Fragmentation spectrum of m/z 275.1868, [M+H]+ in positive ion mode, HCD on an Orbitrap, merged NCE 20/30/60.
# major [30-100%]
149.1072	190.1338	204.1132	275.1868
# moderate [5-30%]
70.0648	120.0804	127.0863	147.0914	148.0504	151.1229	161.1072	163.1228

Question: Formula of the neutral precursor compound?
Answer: C15H22N4O
Question: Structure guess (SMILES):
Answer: C=CCNC(=O)CN1CCc2ccnc(N(C)C)c2C1
